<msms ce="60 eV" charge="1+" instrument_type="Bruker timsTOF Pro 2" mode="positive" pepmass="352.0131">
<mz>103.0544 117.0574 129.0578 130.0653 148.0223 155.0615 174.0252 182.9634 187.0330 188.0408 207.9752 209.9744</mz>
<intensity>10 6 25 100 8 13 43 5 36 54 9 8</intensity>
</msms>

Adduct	[M+H]+
Formula	C14H14BrN3OS
Precursor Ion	C14H15BrN3OS+
Smiles	O=C(CSc1nccn1-c1ccc(Br)cc1)NC1CC1
Name	2-{[1-(4-bromophenyl)-1H-imidazol-2-yl]sulfanyl}-N-cyclopropylacetamide
